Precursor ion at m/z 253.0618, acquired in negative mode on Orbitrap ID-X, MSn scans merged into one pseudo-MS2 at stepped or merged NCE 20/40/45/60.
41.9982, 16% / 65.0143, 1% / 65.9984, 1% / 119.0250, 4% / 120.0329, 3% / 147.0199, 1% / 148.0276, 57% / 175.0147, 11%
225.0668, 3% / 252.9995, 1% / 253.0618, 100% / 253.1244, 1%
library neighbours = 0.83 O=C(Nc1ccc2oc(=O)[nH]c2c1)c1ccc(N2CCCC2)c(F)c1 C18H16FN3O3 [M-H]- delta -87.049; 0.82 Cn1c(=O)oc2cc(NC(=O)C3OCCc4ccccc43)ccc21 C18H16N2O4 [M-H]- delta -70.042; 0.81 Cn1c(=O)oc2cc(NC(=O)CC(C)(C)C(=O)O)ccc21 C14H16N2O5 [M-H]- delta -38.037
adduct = [M-H]-
neutral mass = 254.0691
candidate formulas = C14H10N2O3 (-0.3 ppm), C12H12F2N2S (+0.6 ppm), C6H12ClFN6O2 (-1.4 ppm), C10H14F3O2P (+2.9 ppm), C9H19ClN2S2 (+5.0 ppm); 14 CHNOPSFCl formulas within 5 ppm
formula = C14H10N2O3
fragments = 225.0668 C13H9N2O2-, 175.0147 C8H3N2O3-, 148.0276 C7H4N2O2-, 119.0250 C6H3N2O-, 41.9982 CNO-
diagnostic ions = 41.9982 = cyanate
groups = amide, benzene ring
smiles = O=C(Nc1ccc2oc(=O)[nH]c2c1)c1ccccc1
